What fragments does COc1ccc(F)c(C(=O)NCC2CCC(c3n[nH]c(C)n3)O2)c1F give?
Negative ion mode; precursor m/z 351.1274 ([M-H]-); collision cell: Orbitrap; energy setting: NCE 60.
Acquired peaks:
41.9983 999
75.0239 110
82.0410 30
89.0032 29
103.0191 21
108.0018 20
109.0096 62
113.0410 30
122.0725 462
123.0253 417
128.0081 438
143.0316 333
